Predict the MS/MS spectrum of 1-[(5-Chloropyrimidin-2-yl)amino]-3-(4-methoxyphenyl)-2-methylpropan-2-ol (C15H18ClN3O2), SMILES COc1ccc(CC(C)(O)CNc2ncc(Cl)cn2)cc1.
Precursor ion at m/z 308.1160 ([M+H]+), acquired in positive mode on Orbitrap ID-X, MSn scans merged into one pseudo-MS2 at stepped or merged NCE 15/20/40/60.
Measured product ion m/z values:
<Mz>51.023 52.031 61.979 65.038 77.038 78.046 85.979 87.995 91.054 95.049 106.041 107.048 115.006 121.065 131.001 142.017 161.096 182.048 290.106 308.117</Mz>
<int>0.04 0.03 0.02 0.03 0.07 0.31 0.10 0.02 0.10 0.07 0.03 0.05 0.09 1.00 0.12 0.48 0.07 0.10 0.70 0.04</int>
<ion>"C4H3+" "C4H4+" "" "C5H5+" "C6H5+" "C6H6+" "" "" "C7H7+" "C6H7O+" "" "C5H5N3+" "C4H4ClN2+" "C8H9O+" "" "C5H5ClN3+" "C11H13O+" "C8H9ClN3+" "C15H17ClN3O+" "C15H19ClN3O2+"</ion>
